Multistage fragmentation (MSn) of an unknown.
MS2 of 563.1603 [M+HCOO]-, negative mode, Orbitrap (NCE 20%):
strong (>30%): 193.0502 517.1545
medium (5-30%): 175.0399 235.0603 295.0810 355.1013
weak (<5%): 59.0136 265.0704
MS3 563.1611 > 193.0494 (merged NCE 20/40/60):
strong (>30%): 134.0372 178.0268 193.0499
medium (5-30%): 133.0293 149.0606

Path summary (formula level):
C23H31O16- -(C13H22O12)-> C10H9O4-
Question: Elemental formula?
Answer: C22H30O14
Question: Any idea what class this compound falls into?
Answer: Phenylpropanoids and polyketides > Cinnamic acids and derivatives > Hydroxycinnamic acids and derivatives
Question: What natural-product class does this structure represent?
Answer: Shikimates and Phenylpropanoids; Phenylpropanoids (C6-C3); Cinnamic acids and derivatives
Question: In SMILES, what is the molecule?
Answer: C(=Cc1ccc(O)c(OC)c1)C(=O)OCC1OC(OC2(CO)OC(CO)C(O)C2O)C(O)C(O)C1O
Question: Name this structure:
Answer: Arillatose B
